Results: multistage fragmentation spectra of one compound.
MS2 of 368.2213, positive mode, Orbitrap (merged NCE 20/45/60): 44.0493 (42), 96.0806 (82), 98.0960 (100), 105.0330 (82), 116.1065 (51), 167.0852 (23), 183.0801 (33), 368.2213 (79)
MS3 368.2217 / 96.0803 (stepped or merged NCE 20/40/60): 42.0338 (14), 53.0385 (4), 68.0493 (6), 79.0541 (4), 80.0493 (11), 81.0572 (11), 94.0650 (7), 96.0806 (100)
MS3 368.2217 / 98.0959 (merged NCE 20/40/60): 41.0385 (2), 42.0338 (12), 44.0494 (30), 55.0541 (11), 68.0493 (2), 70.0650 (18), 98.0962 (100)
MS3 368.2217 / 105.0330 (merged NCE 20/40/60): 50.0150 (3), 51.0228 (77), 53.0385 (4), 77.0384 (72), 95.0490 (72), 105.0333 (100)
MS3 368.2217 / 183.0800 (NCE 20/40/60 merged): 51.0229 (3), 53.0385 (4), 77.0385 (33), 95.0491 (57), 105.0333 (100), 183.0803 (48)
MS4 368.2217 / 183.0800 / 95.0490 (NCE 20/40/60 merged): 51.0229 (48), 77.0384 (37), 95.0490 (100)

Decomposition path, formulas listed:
C23H30NO3+, minus C17H20O3 gives C6H10N+
C23H30NO3+, minus C17H18O3 gives C6H12N+
C23H30NO3+, minus C10H19NO2 gives C13H11O+, minus C7H4 gives C6H7O+
Which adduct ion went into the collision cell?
[M+H]+
Predicted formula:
C23H29NO3
Structure, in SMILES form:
C(=O)(OC1CCN(C)CC1)C(OCCC)(c1ccccc1)c1ccccc1
Best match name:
Propiverine
